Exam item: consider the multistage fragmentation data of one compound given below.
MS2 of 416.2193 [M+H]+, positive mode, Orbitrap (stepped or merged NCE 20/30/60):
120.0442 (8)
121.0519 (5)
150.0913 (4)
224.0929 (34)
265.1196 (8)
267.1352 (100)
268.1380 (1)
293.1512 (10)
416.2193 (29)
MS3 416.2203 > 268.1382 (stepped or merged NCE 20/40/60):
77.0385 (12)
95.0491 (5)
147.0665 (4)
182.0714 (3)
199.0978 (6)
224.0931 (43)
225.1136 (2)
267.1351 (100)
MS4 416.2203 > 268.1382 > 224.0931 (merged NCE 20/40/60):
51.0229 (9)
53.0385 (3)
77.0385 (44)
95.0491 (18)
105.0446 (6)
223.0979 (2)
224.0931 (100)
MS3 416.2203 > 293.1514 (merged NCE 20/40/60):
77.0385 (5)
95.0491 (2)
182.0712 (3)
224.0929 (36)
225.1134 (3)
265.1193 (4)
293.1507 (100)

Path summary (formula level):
C23H26N7O+ -(C7H9NO)-> C16H17N6+
Q: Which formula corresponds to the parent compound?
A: C23H25N7O
Q: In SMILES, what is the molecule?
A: c1cccc(Nc2nc(N3CCN(c4ccccc4OC)CC3)nc3c2cnn3C)c1
